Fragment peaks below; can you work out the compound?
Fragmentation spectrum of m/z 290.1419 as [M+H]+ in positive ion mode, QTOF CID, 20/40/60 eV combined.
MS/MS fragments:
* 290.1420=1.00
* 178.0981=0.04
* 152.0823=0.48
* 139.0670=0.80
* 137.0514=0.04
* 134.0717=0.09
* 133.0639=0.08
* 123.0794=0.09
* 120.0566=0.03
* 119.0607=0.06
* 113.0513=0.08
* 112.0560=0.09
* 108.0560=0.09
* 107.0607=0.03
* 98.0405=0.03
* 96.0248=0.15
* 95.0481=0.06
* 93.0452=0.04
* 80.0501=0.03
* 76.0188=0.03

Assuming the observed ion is [M+H]+, M is 290.1419 - 1.0073 = 289.1346 Da.
At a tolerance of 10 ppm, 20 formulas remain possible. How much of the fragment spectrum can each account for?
C11H17F2N5O2 -1.4 ppm, 99%
C14H16FN5O +2.5 ppm, 99%
C12H21FN3O2P -3.2 ppm, 99%
C11H20FN5OS -9.1 ppm, 99%
Coverage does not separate C14H16FN5O from C11H17F2N5O2; the formula is C14H16FN5O (+2.5 ppm, RDBE 9).
Major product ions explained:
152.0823 C7H10N3O+, loss of C7H7FN2
139.0670 C7H8FN2+, loss of C7H9N3O
134.0717 C7H8N3+, loss of C7H9FN2O
119.0607 C7H7N2+, loss of C7H10FN3O
113.0513 C5H6FN2+, loss of C9H11N3O
108.0560 C5H6N3+, loss of C9H11FN2O
96.0248 C5H3FN+, loss of C9H14N4O
Give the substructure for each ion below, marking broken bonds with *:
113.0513 *N(*)c1ncccc1F
96.0248 *c1ncccc1F
These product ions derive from n1c(CO)ccnc1N1CCN(c2ncccc2F)CC1, molecular formula C14H16FN5O.
